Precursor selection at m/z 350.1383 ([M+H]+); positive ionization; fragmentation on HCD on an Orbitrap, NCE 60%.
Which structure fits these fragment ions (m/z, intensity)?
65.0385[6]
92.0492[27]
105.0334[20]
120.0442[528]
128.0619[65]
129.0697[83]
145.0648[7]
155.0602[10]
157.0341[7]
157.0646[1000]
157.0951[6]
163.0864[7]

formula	C21H19NO4
smiles	COC(=O)c1ccccc1NC(=O)CCc1ccc(-c2ccccc2)o1
